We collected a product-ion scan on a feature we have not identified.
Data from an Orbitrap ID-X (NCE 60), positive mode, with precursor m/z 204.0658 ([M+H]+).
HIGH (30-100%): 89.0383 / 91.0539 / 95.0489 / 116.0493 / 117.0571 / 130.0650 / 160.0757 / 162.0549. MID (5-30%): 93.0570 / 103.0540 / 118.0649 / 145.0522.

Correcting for [M+H]+, the parent compound comes out at 204.0658 - 1.0073 = 203.0585 Da.
The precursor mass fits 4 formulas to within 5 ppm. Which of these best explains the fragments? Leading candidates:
C11H9NO3 +1.4 ppm, 100%
C9H11F2NS +2.4 ppm, 39%
C6H12F3NOS -3.2 ppm, 0%
C8H10FNO4 -4.2 ppm, 16%
The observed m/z 162.0549 matches C9H8NO2+, which is contained in C11H9NO3 and absent from C9H11F2NS.
Fragments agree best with C11H9NO3, which has 8 rings plus double bonds and a +1.4 ppm error.
Peak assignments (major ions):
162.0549 C9H8NO2+, loss of C2H2O
160.0757 C10H10NO+, loss of carbon dioxide (CO2)
145.0522 C9H7NO+, loss of C2H3O2
130.0650 C9H8N+, loss of C2H2O3
118.0649 C8H8N+, loss of C3H2O3
117.0571 C8H7N+, loss of C3H3O3
116.0493 C8H6N+, loss of C3H4O3
Suggested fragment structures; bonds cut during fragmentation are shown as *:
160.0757 *c1cc(=O)c2ccccc2n1C
145.0522 *c1cc(=O)c2ccccc2n1*
Pretty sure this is c1cccc2c(=O)cc(C(=O)O)n(C)c12 - formula checks out as C11H9NO3.
